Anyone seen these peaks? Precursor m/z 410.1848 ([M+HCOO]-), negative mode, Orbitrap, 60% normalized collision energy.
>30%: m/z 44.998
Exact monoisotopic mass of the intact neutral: 365.1870. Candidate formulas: C19H28ClN3O2 (-1.1 ppm), C12H28ClN9S (-3.0 ppm), C15H29FN3O4P (-3.8 ppm); 20 CHNOPSFCl formulas within 5 ppm. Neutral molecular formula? C19H28ClN3O2. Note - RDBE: 7. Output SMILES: c1(Cl)ccc(C2CC(NC(=O)N3CCN(CC(C)(C)O)CC3)C2)cc1.
